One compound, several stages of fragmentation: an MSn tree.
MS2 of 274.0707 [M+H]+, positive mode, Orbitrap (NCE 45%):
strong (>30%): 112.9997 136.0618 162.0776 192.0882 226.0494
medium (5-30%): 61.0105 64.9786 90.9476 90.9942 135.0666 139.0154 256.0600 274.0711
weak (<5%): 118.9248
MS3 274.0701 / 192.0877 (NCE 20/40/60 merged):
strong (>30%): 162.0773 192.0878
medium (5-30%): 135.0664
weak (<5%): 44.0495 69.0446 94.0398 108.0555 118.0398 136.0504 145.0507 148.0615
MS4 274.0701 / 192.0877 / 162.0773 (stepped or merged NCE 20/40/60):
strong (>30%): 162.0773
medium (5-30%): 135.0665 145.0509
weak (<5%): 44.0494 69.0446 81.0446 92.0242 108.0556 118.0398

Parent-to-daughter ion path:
C8H13N5O4P+, minus H3O3P gives C8H10N5O+, minus CH2O gives C7H8N5+
Q: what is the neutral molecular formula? C8H12N5O4P
SMILES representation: Nc1ncnc2c1ncn2CCOCP(=O)(O)O
Known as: Adefovir
